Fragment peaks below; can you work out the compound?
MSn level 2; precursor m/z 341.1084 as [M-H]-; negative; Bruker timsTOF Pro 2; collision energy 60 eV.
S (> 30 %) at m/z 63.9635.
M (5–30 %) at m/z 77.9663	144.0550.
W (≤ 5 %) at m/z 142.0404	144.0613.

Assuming [M-H]-, subtracting the adduct gives 341.1084 + 1.0073 = 342.1157 Da for the neutral.
formula_candidates=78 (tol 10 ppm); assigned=C17H18N4O2S; error=+1.8 ppm; rdbe=11
Key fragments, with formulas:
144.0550 C8H6N3-, loss of C9H11NO2S
77.9663 NO2S-, loss of C17H17N3
63.9635 O2S-, loss of C17H17N4
The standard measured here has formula C17H18N4O2S and structure c1ncn(-c2ccc(C(C)NS(=O)(=O)Cc3ccccc3)cc2)n1.
